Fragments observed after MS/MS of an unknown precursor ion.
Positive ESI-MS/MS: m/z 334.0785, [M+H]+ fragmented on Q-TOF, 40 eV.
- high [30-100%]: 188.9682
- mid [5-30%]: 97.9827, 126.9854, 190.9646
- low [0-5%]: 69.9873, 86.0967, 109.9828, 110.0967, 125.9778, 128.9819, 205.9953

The [M+H]+ assignment implies a neutral mass of 334.0785 - 1.0073 = 333.0712 Da.
80 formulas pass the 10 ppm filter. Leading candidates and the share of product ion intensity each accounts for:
C11H13F2N5O3S +1.5 ppm, 93%
C14H15N5OS2 -1.7 ppm, 93%
C13H19NO5S2 +2.3 ppm, 93%
C13H19NO5S2 and C14H15N5OS2 explain the fragments about equally well. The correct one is C13H19NO5S2 (+2.3 ppm, RDBE 5).
Fragment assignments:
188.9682 C6H5O3S2+, loss of C7H15NO2
86.0967 C5H12N+, loss of C8H8O5S2
Which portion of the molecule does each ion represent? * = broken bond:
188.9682 *C(=O)c1ccc(S(C)(=O)=O)s1
86.0967 *CN(*)CC(C)C
Record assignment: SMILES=CC(C)CN(CCC(=O)O)C(=O)c1ccc(S(C)(=O)=O)s1; formula=C13H19NO5S2
